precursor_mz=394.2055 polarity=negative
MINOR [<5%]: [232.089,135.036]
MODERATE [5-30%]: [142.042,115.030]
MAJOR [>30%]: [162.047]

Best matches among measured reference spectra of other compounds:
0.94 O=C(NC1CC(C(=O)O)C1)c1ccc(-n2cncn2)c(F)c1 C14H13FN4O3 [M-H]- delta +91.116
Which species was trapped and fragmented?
[M-H]-
Which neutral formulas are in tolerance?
C21H33NO4S (-0.6 ppm), C10H29F3N9O2P (-1.6 ppm), C22H26FN5O (+1.6 ppm), C11H29ClF3N9O (-2.0 ppm), C14H30FN7O3S (+3.3 ppm); 52 CHNOPSFCl formulas within 10 ppm
Give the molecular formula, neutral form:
C22H26FN5O
Which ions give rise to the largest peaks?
232.089 C12H11FN3O-, 162.047 C8H5FN3-
Notes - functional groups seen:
amide, tertiary amine, benzene ring, aryl fluoride
Name:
N-{1-[benzyl(methyl)amino]-3-methylbutan-2-yl}-3-fluoro-4-(1H-1,2,4-triazol-1-yl)benzamide
What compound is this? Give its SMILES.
CC(C)C(CN(C)Cc1ccccc1)NC(=O)c1ccc(-n2cncn2)c(F)c1
Instrument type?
Bruker timsTOF Pro 2
Collision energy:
40 eV
CCS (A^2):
203.8
